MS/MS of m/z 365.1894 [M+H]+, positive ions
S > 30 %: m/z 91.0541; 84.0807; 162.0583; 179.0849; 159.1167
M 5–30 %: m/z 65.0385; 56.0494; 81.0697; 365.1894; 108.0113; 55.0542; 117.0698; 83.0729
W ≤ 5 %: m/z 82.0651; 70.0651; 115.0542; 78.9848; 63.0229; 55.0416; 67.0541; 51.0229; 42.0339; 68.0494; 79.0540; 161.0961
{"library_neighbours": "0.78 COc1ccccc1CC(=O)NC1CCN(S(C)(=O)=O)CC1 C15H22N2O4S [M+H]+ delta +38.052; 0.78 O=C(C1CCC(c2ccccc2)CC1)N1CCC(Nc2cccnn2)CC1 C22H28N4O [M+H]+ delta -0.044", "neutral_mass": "364.1821", "formula": "C19H28N2O3S", "precursor_ion": "C19H29N2O3S+", "fragments": "179.0849 C6H15N2O2S+; 162.0583 C6H12NO2S+; 159.1167 C12H15+; 91.0541 C7H7+; 84.0807 C5H10N+", "diagnostic_ions": "91.0541 = benzyl/tropylium", "name": "N-{[(2R)-1-methanesulfonylpyrrolidin-2-yl]methyl}-4-phenylcyclohexane-1-carboxamide", "smiles": "CS(=O)(=O)N1CCCC1CNC(=O)C1CCC(c2ccccc2)CC1", "instrument": "Orbitrap ID-X, MSn scans merged into one pseudo-MS2", "collision_energy": "merged NCE 20/30/40/60"}
